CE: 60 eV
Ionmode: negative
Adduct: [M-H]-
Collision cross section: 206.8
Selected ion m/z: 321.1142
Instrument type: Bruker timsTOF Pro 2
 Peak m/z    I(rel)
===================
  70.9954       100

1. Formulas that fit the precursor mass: C13H18N6O2S (+0.9 ppm), C18H23FS2 (-3.2 ppm), C12H22F4O3S (-3.4 ppm), C11H23N4O3PS (-4.3 ppm); 56 CHNOPSFCl formulas within 10 ppm
2. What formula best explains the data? C13H18N6O2S
3. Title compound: 4-methyl-N-[(1-methyl-1H-1,2,3,4-tetrazol-5-yl)methyl]-2-(oxan-3-yl)-1,3-thiazole-5-carboxamide
4. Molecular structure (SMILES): C1CCC(c2nc(C)c(C(=O)NCc3nnnn3C)s2)CO1
